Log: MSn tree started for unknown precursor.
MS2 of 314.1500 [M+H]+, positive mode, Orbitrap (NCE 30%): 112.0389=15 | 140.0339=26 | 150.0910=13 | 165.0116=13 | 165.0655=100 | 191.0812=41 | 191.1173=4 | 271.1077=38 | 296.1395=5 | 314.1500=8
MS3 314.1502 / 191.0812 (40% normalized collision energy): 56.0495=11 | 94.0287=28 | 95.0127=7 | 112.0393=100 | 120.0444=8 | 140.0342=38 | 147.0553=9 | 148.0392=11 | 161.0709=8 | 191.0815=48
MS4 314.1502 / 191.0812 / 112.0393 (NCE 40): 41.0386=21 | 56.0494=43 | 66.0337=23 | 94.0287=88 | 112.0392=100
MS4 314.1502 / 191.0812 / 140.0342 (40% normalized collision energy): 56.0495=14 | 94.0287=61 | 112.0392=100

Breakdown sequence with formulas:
C17H20N3O3+, minus C7H9NO gives C10H11N2O2+
formula: C17H19N3O3
smiles: COc1cccc(N2CCN(C(=O)c3cccc(=O)[nH]3)CC2)c1
name: 6-[4-(3-methoxyphenyl)piperazine-1-carbonyl]-1,2-dihydropyridin-2-one
